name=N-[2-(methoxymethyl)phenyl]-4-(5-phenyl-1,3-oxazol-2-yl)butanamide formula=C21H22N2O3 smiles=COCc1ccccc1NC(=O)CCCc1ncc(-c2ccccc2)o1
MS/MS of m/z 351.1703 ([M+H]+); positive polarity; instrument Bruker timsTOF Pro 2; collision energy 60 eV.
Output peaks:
77.0388 65 C6H5+
91.0544 51 C7H7+
103.0547 35 C8H7+
105.0339 100 C7H5O+
106.0655 93 C7H8N+
115.0548 51
117.0578 36 C8H7N+
118.0654 45 C8H8N+
129.0704 57
130.0672 35 C9H8N+
132.0816 60 C9H10N+
142.0658 36 C10H8N+
143.0730 34 C10H9N+
160.0762 30 C10H10NO+
172.0764 71 C11H10NO+
186.0923 48 C12H12NO+
